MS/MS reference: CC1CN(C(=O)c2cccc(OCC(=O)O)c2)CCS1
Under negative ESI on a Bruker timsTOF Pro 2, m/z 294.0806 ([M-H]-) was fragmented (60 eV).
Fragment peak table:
92.0268	31	C6H4O-
93.0346	100	C6H5O-
135.0454	12	C8H7O2-
146.0246	11	C8H4NO2-
147.0323	16	C8H5NO2-
160.0403	14	C9H6NO2-
162.0561	34	C9H8NO2-
176.0717	54	C10H10NO2-
